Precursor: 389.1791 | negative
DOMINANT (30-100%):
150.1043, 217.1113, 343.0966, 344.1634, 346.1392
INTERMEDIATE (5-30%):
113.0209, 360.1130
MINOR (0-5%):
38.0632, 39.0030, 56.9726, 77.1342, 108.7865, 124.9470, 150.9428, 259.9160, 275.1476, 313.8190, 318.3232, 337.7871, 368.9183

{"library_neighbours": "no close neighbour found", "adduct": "[M-H]-", "neutral_mass": "390.1867", "formula": "C20H24F2N4O2", "precursor_ion": "C20H23F2N4O2-", "groups": "amide; benzene ring; piperidine; pyrazole; aryl fluoride", "smiles": "c1ccc(F)c(C(=O)NC(C(=O)N2CCC(c3ccn[nH]3)CC2)C(C)C)c1F", "instrument": "Bruker timsTOF Pro 2", "collision_energy": "20/40/60 eV combined", "ccs": "192.6"}
